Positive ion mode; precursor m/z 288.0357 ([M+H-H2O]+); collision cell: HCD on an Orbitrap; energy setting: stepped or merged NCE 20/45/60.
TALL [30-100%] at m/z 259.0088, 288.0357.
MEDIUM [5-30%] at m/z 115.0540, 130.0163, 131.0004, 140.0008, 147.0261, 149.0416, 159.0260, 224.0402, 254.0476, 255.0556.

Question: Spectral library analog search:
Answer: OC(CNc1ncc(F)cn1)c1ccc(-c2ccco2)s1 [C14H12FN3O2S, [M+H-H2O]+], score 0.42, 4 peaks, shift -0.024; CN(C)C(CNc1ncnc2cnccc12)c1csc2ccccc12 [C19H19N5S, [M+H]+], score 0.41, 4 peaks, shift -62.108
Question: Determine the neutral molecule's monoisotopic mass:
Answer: 305.0390
Question: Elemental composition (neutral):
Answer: C14H12ClN3OS
Question: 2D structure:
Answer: OC(CNc1ncc(Cl)cn1)c1csc2ccccc12
